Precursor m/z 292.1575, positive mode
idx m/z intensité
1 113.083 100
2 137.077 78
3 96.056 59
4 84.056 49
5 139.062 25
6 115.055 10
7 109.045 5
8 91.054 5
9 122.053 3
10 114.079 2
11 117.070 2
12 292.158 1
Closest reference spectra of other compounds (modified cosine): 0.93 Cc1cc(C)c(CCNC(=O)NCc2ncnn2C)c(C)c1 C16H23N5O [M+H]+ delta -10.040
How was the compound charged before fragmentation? [M+H]+
Formula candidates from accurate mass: C13H25NO4S (-0.7 ppm), C6H20ClF2N9 (+1.4 ppm), C14H18FN5O (+2.4 ppm), C14H21N5S (-5.3 ppm), C15H27Cl2N (-6.3 ppm); 16 CHNOPSFCl formulas within 10 ppm
Which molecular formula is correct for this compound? C14H18FN5O
Elemental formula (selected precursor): C14H19FN5O+
MS2 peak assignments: 139.062 C5H7N4O+; 137.077 C9H10F+; 113.083 C4H9N4+; 96.056 C4H6N3+; 84.056 C3H6N3+
Proposed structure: Cc1cc(CNC(=O)NCc2ncnn2C)cc(C)c1F
MS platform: Bruker timsTOF Pro 2
Which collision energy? stepped 20/40/60 eV
Collision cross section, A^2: 170.6
